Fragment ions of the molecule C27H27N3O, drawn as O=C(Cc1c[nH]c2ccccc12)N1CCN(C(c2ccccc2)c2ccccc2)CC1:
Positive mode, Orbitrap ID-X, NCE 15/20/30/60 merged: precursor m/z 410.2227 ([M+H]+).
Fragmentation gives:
# m/z;Abund;Ion
152.062;12;
165.070;14;C13H9+
166.077;5;C13H10+
167.085;100;C13H11+
410.222;5;C27H28N3O+
